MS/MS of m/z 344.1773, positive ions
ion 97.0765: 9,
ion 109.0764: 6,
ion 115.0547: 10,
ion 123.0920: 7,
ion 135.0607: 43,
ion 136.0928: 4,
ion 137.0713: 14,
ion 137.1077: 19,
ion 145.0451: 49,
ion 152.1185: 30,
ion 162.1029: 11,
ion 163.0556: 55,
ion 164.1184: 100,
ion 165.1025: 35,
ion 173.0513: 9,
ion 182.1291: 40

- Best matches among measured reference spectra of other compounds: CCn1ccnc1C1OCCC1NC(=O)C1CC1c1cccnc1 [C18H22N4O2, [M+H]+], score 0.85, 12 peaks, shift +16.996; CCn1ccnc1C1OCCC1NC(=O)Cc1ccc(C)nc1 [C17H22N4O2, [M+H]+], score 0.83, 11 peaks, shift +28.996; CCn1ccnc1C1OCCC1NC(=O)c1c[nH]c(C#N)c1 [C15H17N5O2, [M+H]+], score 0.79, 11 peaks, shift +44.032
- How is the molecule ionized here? [M+H]+
- Monoisotopic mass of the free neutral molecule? 343.1696
- Possible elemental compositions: C19H22FN3O2 (+1.2 ppm), C14H25F4N3S (-1.5 ppm), C13H27ClFN3O4 (+7.6 ppm), C12H27FN3O5P (+8.1 ppm); 41 CHNOPSFCl formulas within 10 ppm
- What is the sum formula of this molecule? C19H22FN3O2
- Annotated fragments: 164.1184 C9H14N3+, 163.0556 C10H8FO+, 145.0451 C10H6F+
- What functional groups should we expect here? amide; benzene ring; imidazole; aryl fluoride
- Putative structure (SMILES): CCn1ccnc1C1OCCC1NC(=O)C1CC1c1ccc(F)cc1
- Which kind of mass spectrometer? Bruker timsTOF Pro 2
- Collision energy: 40 eV
- Collision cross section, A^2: 188.8
